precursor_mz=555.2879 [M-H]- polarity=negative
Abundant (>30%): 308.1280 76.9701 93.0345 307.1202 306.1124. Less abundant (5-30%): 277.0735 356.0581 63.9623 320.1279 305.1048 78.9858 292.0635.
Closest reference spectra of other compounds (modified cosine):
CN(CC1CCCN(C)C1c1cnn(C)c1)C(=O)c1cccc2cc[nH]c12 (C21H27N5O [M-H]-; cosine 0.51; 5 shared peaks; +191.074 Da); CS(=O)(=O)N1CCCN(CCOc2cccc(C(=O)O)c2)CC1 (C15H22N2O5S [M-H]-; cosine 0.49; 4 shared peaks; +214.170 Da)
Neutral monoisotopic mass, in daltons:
556.2971
Molecular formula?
C31H44N2O5S
Which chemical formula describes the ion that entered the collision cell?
C31H43N2O5S-
Top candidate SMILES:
CCCCc1oc2ccc(NS(C)(=O)=O)cc2c1C(=O)c1ccc(OCCCN(CCCC)CCCC)cc1
Exam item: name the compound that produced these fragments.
Dronedarone
Instrument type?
Orbitrap ID-X
CE:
NCE 60
